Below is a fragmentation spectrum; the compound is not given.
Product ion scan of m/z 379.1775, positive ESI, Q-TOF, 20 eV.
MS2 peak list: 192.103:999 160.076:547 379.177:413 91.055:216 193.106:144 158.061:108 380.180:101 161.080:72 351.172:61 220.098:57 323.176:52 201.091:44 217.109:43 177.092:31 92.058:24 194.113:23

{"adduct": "[M+H]+", "neutral_mass": "378.1692", "fragments": "220.098 C12H14NO3+, 192.103 C11H14NO2+, 160.076 C10H10NO+, 158.061 C10H8NO+, 91.055 C7H7+", "formula": "C21H22N4O3", "groups": "amide, methoxy, benzene ring", "smiles": "COc1cc2c(cc1OC)CN(C(=O)c1cn(Cc3ccccc3)nn1)CC2"}
